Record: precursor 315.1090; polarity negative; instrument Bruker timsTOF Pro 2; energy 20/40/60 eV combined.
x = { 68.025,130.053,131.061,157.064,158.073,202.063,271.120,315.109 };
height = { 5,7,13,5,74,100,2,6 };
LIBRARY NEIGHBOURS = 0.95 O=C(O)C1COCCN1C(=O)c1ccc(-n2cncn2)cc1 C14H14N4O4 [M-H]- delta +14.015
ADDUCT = [M-H]-
FORMULA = C15H16N4O4
SMILES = Cc1cc(-n2cncn2)ccc1C(=O)N1CCOCC1C(=O)O
